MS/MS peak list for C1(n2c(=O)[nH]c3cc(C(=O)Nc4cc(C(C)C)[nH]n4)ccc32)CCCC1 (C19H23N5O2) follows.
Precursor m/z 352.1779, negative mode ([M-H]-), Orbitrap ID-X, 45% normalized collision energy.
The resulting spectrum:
big peaks (>30%): 133.0401 [C7H5N2O-],150.0666 [C7H8N3O-],201.1025 [C12H13N2O-],284.1144 [C14H14N5O2-],352.1771 [C19H22N5O2-]
mid-size peaks (5-30%): 132.0323,282.0991 [C14H12N5O2-],283.1065 [C14H13N5O2-]
small peaks (<5%): 173.1073 [C11H13N2-],240.1008,266.1036 [C14H12N5O-],324.1814 [C18H22N5O-],334.1666 [C19H20N5O-]
